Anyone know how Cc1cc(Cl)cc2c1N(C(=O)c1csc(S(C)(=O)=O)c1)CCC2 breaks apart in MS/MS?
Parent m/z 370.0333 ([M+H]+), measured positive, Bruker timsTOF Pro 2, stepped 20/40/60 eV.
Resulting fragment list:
> 30 %	188.968	370.034
5–30 %	81.987	109.982	131.073	146.096	180.022
≤ 5 %	68.979	130.065	144.082	145.089	173.083	180.058	208.053
CCS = 180.5
